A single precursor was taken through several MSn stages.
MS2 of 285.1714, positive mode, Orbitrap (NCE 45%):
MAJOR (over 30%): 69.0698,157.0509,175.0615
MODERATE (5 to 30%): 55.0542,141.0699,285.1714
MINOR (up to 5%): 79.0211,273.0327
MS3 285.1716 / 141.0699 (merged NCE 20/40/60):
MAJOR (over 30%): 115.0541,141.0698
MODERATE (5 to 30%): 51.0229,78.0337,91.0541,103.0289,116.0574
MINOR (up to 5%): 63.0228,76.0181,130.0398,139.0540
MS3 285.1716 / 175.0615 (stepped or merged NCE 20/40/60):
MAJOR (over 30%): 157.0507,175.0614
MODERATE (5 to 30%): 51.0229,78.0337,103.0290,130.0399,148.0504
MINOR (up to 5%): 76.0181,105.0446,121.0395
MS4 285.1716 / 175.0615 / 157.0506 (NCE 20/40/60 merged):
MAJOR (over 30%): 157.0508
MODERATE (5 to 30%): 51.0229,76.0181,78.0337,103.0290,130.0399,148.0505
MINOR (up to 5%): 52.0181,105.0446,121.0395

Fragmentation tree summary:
C16H21N4O+, minus C8H14 gives C8H7N4O+, minus H2O gives C8H5N4+
Adduct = [M+H]+
Formula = C16H20N4O
Smiles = N#Cc1ncc2cc(CO)n(CCC3CCCCC3)c2n1
